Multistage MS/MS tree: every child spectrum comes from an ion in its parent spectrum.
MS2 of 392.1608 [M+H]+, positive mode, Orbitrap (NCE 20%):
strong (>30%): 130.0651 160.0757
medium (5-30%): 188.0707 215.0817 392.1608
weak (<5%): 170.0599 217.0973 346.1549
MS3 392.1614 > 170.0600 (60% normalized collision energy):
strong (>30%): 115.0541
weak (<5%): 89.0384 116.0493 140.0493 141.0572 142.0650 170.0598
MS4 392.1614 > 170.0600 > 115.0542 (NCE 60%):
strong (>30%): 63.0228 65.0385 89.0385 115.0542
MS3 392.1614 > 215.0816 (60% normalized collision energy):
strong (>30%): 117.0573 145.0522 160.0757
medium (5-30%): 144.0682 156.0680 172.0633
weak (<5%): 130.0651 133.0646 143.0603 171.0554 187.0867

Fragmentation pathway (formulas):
C22H22N3O4+ -(C11H14N2O3)-> C11H8NO+ -(C2HNO)-> C9H7+
C22H22N3O4+ -(C10H11NO2)-> C12H11N2O2+
1. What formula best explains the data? C22H21N3O4
2. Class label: Carboxylic acids and derivatives
3. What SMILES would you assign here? COc1ccc2c(ccn2CC(=O)NC(Cc2c[nH]c3ccccc23)C(=O)O)c1
